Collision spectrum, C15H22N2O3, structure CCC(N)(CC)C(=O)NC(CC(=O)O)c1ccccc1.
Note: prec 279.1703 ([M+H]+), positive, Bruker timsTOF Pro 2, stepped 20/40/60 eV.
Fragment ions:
mass_to_charge = np.array([279.171, 149.061, 114.092, 107.050, 86.097, 79.055, 77.039])
h = np.array([4, 8, 2, 16, 100, 7, 3])
